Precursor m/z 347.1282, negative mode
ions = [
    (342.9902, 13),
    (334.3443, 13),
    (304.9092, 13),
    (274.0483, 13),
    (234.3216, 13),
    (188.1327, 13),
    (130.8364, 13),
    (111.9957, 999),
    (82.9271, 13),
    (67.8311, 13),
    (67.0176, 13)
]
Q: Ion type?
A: [M-H]-
Q: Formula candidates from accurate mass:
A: C17H21ClN4O2 (+0.5 ppm), C16H21N4O3P (+1.0 ppm), C14H27ClF2O3S (+5.0 ppm), C12H21FN6O3S (-7.2 ppm); 82 CHNOPSFCl formulas within 10 ppm
Q: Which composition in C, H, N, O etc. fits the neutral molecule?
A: C17H21ClN4O2
Q: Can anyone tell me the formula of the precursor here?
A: C17H20ClN4O2-
Q: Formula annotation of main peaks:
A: 111.9957 C5H3ClN-
Q: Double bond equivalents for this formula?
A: 9
Q: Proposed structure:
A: c1(Cl)cnccc1C(=O)NCC1CCOC1c1c(C)nn(C)c1C
Q: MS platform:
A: Bruker timsTOF Pro 2
Q: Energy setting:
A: 40 eV
Q: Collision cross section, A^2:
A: 183.3
